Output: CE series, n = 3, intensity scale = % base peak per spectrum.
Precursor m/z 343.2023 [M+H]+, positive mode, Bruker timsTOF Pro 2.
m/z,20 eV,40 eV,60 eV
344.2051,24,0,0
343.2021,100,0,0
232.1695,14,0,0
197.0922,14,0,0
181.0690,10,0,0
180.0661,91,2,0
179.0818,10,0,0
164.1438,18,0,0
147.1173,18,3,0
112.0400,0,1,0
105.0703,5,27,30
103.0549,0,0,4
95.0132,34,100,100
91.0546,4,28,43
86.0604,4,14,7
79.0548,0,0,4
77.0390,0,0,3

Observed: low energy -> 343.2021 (C20H27N2O3+) base peak; high energy -> 95.0132 (C5H3O2+) base peak.
Peak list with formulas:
232.1695 C15H22NO+; 197.0922 C9H13N2O3+; 180.0661 C9H10NO3+; 179.0818 C9H11N2O2+; 164.1438 C11H18N+; 147.1173 C11H15+; 105.0703 C8H9+; 95.0132 C5H3O2+
Which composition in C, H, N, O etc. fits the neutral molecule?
C20H26N2O3
Structure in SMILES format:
CC(NC(=O)CCCNC(=O)c1ccco1)C(C)(C)c1ccccc1
